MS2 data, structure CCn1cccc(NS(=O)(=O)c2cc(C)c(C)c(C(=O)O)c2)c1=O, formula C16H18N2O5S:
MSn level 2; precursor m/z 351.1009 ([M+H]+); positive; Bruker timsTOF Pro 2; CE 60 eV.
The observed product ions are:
81.045 [7] <C4H5N2+>
82.052 [29] <C4H6N2+>
110.048 [100] <C5H6N2O+>
123.056 [7] <C6H7N2O+>
138.079 [17] <C7H10N2O+>
